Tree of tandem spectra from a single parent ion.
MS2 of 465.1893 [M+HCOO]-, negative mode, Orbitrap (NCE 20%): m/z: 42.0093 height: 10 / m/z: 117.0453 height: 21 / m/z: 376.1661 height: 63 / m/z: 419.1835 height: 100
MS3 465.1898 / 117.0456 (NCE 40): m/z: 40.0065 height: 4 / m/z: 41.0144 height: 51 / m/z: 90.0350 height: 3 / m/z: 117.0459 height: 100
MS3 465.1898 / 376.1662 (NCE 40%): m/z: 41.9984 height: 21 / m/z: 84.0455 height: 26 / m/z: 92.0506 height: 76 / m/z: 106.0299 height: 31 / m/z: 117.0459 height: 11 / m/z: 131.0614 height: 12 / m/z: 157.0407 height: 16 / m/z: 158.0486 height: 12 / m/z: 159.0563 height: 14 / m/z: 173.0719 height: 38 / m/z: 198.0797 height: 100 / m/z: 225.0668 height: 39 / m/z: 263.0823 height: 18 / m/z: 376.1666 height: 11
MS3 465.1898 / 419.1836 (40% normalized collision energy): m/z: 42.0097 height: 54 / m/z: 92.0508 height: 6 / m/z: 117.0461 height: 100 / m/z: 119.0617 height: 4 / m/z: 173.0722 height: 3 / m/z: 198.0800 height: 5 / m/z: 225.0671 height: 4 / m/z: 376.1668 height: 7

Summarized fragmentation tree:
C23H25N6O5-, minus C16H20N4O5 gives C7H5N2-
C23H25N6O5-, minus CH2O2 gives C22H23N6O3-
Molecular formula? C22H24N6O3
Inferred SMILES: n1nnn(-c2ccccc2)c1CNC(=O)C1CCC(=O)N(C)C1c1ccc(OC)cc1
